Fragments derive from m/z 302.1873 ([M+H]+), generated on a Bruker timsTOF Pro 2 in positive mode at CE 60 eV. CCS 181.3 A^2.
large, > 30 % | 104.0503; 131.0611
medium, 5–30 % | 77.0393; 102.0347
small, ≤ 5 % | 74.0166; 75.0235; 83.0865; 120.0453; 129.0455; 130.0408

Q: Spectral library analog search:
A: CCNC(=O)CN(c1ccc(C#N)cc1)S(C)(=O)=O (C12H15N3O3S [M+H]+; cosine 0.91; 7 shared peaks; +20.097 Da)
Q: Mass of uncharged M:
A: 301.1790
Q: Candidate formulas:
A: C12H26F3N3S (+0.2 ppm), C14H24FN3O3 (-0.5 ppm), C17H23N3O2 (+3.3 ppm), C14H27ClF3N (+5.4 ppm); 16 CHNOPSFCl formulas within 10 ppm
Q: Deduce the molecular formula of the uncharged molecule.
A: C17H23N3O2
Q: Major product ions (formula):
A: 131.0611 C8H7N2+; 104.0503 C7H6N+; 102.0347 C7H4N+; 77.0393 C6H5+; 75.0235 C6H3+
Q: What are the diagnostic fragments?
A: 77.0393 = phenyl
Q: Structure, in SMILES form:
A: CC1CCC(N(CCO)C(=O)CNc2ccc(C#N)cc2)C1
